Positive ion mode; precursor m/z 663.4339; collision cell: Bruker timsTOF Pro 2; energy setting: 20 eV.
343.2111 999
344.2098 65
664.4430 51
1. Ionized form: [2M+Na]+
2. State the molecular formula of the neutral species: C17H28N4O2
3. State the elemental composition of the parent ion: C34H56N8NaO4+
4. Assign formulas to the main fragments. 343.2111 C17H28N4NaO2+
